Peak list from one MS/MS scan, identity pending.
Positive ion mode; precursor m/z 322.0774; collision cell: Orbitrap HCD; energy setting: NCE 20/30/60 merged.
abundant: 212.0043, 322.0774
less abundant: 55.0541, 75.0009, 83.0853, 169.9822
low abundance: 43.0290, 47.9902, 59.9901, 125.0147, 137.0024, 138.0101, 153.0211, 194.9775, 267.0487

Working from [M+H]+: M = 322.0774 - 1.0073 = 321.0701 Da.
Mass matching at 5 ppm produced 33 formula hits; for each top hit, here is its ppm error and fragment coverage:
C14H16N3O2PS +0.1 ppm, 100%
C15H16ClN3OS -0.4 ppm, 100%
C13H12FN5O2S +1.7 ppm, 99%
C10H13F2N5O3S -1.8 ppm, 99%
C8H13ClFN9S +4.4 ppm, 99%
Fragment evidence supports C15H16ClN3OS and C14H16N3O2PS equally; accepted formula C15H16ClN3OS at -0.4 ppm with RDBE 9.
Identify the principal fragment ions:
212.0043 C8H7ClN3S+, loss of C7H10O
83.0853 C6H11+, loss of C9H6ClN3OS
55.0541 C4H7+, loss of C11H10ClN3OS
Structure: c1(-c2ccccc2Cl)nnc(NC(=O)C2CCCCC2)s1 (C15H16ClN3OS).
